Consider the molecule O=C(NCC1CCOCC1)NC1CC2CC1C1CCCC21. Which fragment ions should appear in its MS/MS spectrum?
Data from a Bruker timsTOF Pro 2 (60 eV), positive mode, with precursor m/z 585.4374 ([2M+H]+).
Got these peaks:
293.223 | 99 / 152.145 | 46 / 135.117 | 121 / 116.108 | 731 / 99.081 | 1000
CCS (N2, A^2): 257.5
